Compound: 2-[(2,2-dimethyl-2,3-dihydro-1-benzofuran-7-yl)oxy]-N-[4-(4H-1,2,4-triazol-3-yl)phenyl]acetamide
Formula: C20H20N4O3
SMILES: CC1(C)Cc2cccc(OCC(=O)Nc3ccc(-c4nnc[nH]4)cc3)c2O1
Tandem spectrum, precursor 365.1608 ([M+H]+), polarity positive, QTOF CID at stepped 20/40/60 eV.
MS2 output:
Low (up to 5%)	174.0666,164.0836,149.0604
Mid (5 to 30%)	160.0748,173.0826,161.0823,135.0445,159.0790,133.0639,177.0915
High (over 30%)	201.0777,365.1621
